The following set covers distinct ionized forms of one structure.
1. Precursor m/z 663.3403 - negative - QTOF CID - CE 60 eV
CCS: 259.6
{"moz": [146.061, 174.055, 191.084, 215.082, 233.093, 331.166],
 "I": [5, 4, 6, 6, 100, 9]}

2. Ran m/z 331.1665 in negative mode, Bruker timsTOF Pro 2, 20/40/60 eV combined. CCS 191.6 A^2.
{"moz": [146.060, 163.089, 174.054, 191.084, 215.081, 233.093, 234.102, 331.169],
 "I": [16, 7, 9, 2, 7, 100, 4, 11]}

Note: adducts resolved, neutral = 332.1738 from 663.3403 as [2M-H]-; 332.1738 from 331.1665 as [M-H]-.
Question: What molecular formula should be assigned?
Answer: C18H24N2O4
Question: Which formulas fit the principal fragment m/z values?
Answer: from the [2M-H]- precursor, 331.166 C18H23N2O4-, 233.093 C12H13N2O3-, 215.082 C12H11N2O2-, 191.084 C10H11N2O2-, 146.061 C9H8NO-
Question: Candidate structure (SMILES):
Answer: CC(NC(=O)CC1(O)CCCCC1)c1ccc2c(c1)NC(=O)CO2
